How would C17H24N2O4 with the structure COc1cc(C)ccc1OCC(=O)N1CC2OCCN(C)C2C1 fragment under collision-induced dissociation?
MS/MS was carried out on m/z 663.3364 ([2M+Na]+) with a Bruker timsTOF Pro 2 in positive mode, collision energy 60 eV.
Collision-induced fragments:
# >30%
343.163
# 5-30%
165.099; 110.097; 134.058
# <5%
124.036
CCS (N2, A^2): 265.7
